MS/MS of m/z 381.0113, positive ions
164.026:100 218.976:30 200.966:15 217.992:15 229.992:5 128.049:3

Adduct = [M+H]+
Formula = C15H14BrClN4O
Fragments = 217.992 C6H9BrN3O+, 200.966 C6H6BrN2O+, 164.026 C9H7ClN+
Groups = amide; benzene ring; indole; pyrazole; aryl chloride; aryl bromide
Smiles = Cc1c(Br)c(C(=O)NCc2cc3cc(Cl)ccc3[nH]2)nn1C
Name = 4-bromo-N-[(5-chloro-1H-indol-2-yl)methyl]-1,5-dimethyl-1H-pyrazole-3-carboxamide
Instrument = Orbitrap ID-X
Collision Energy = stepped or merged NCE 20/30/60
